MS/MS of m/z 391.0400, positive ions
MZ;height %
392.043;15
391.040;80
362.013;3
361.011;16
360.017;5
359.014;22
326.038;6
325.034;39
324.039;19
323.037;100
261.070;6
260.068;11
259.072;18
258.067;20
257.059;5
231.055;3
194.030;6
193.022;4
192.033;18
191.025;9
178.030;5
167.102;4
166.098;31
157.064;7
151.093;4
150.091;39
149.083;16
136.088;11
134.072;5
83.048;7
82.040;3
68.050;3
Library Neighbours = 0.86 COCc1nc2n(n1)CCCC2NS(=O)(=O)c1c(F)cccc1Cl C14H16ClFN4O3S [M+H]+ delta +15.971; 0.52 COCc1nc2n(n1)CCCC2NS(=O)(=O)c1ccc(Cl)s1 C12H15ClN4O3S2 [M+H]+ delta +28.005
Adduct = [M+H]+
Neutral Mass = 390.0320
Candidate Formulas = C14H16Cl2N4O3S (+1.8 ppm), C10H14ClF6N2O3P (-1.9 ppm), C9H16ClFN6O4S2 (-5.1 ppm), C9H10ClF3N6O6 (+6.4 ppm); 242 CHNOPSFCl formulas within 10 ppm
Formula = C14H16Cl2N4O3S
Groups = methoxy, sulfonamide, benzene ring, aryl chloride
Name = 2,5-dichloro-N-[2-(methoxymethyl)-5H,6H,7H,8H-[1,2,4]triazolo[1,5-a]pyridin-8-yl]benzene-1-sulfonamide
Smiles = COCc1nc2n(n1)CCCC2NS(=O)(=O)c1cc(Cl)ccc1Cl
Instrument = Bruker timsTOF Pro 2
Collision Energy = 20/40/60 eV combined
Ccs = 184.1
